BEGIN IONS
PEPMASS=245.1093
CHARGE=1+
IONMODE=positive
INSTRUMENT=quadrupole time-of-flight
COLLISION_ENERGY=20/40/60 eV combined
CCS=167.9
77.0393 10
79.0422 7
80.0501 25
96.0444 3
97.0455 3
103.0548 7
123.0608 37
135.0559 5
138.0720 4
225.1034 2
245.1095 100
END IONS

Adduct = [M+H]+
Fragments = 138.0720 C8H9FN+, 135.0559 C7H7N2O+, 123.0608 C8H8F+, 103.0548 C8H7+
Formula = C14H13FN2O
Rdbe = 9
Smiles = Cc1cc(CNC(=O)c2ccncc2)ccc1F
